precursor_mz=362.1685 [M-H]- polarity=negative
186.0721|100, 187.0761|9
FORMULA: C22H22FN3O
FRAGMENTS: 186.0721 C12H9FN-
GROUPS: amide; tertiary amine; benzene ring; indole; aryl fluoride
SMILES: CNC(=O)c1ccc(CN2CC=C(c3c[nH]c4cc(F)ccc34)CC2)cc1
INSTRUMENT: Bruker timsTOF Pro 2
COLLISION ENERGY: 40 eV
CCS: 206.0
